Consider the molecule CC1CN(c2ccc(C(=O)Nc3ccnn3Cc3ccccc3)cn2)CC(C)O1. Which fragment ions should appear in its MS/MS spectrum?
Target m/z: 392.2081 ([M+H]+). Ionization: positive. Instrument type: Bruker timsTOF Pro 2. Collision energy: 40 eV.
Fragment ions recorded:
91.055 58.1 / 134.085 7.7 / 135.092 11.2 / 161.072 14.7 / 192.126 6.8 / 219.113 100.0 / 225.139 14.8 / 243.112 8.0 / 283.180 6.3 / 286.129 5.9 / 334.167 8.7 / 392.207 6.2
CCS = 208.7
